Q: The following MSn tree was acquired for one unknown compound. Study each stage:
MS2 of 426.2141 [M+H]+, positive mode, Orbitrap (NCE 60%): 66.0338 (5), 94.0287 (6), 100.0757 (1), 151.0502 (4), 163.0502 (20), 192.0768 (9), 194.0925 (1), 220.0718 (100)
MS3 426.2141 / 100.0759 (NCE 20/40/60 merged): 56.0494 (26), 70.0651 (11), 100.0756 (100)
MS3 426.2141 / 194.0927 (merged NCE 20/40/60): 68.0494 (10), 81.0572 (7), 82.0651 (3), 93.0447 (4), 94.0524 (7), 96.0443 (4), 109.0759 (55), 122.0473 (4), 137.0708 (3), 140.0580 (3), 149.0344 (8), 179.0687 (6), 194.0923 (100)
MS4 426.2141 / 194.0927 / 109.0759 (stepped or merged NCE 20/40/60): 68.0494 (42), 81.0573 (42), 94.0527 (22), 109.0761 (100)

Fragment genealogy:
C22H28N5O4+, minus C17H18N4O3 gives C5H10NO+
C22H28N5O4+, minus C13H16N2O2 gives C9H12N3O2+
1. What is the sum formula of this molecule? C22H27N5O4
2. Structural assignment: Cn1c(=O)c2cc(C(=O)Nc3ccc(CCN4CCOCC4)cc3)n(C)c2n(C)c1=O
